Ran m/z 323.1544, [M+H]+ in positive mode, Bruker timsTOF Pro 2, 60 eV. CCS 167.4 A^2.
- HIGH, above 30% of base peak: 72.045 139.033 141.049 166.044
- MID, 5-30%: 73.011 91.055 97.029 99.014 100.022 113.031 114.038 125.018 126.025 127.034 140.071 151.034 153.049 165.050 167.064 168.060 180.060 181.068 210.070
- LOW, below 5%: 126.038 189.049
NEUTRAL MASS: 322.1463
FRAGMENTS: 166.044 C7H8N3S+; 141.049 C6H9N2S+; 72.045 C3H6NO+
FORMULA: C15H22N4O2S
SMILES: Cc1cnc(N2CCN(C(=O)C3(C(=O)N(C)C)CC3)CC2)s1
